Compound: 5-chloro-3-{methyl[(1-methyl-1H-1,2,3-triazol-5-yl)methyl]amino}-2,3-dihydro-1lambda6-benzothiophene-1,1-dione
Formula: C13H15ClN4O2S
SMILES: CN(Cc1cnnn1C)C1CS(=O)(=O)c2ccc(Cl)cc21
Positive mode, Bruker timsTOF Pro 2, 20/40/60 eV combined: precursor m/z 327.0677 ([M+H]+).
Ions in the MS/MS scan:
strong (>30%): 96.057 244.020 327.069
medium (5-30%): 84.057 101.040 102.047 137.016 144.987 200.978 299.062
weak (<5%): 97.077 98.085 99.092 109.012 110.019 112.008
